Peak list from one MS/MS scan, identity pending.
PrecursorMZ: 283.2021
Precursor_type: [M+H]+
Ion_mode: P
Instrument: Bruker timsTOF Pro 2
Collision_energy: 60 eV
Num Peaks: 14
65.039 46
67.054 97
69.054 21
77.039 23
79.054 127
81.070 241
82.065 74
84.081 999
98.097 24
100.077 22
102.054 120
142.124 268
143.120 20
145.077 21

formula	C15H26N2O3
smiles	O=C(COC1CCNCC1)N1CCOC2CCCCC21
